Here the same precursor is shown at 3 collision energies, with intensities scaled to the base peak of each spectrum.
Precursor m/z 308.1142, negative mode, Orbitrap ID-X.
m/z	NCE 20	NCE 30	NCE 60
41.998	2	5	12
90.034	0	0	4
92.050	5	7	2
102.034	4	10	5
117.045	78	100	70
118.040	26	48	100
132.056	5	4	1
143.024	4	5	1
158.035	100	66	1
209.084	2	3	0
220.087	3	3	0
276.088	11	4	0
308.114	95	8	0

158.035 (C8H4N3O-) rules the low-energy spectrum, and 118.040 (C6H4N3-) rules the high-energy one.
Q: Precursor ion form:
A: [M-H]-
Q: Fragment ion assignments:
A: 276.088 C15H10N5O-; 158.035 C8H4N3O-; 118.040 C6H4N3-; 117.045 C7H5N2-; 102.034 C7H4N-; 41.998 CNO-
Q: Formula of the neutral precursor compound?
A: C16H15N5O2
Q: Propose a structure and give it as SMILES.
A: COc1ccccc1C=NNC(=O)Cn1nc2ccccc2n1
Q: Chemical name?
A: 2-(2H-benzotriazol-2-yl)-N'-[(E)-(2-methoxyphenyl)methylidene]acetohydrazide
